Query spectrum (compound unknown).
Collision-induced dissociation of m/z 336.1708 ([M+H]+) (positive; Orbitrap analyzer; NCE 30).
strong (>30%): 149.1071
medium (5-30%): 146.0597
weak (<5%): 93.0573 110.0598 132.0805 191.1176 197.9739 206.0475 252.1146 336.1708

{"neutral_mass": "335.1634", "precursor_ion": "C20H22N3O2+", "formula": "C20H21N3O2", "smiles": "O=C1CC(CC(=O)N(Cc2ccccn2)C2CC2)c2ccccc2N1"}
